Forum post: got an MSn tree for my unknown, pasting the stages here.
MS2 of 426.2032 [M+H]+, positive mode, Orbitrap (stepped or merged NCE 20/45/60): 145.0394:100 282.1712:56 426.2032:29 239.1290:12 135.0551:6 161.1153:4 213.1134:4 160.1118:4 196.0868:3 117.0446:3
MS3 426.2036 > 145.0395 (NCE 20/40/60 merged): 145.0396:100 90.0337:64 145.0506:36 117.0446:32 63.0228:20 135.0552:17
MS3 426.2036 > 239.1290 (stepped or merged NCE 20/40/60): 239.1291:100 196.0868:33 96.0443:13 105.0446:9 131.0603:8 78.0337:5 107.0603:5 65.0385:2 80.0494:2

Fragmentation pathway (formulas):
C24H24N7O+ -(C16H19N5)-> C8H5N2O+
C24H24N7O+ -(C10H9N3O)-> C14H15N4+
{"formula": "C24H23N7O", "smiles": "O=C(c1ccc2nc[nH]c2c1)N1CCN(c2nc(-c3ccccn3)nc3c2CCC3)CC1"}
